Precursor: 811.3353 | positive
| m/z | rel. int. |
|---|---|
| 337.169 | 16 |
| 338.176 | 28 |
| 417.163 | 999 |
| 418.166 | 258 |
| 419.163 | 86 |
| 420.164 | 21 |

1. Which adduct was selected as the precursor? [2M+Na]+
2. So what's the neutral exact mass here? 394.1726
3. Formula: C20H27FN2O3S
4. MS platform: Bruker timsTOF Pro 2
5. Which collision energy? 60 eV
6. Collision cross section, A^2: 273.6
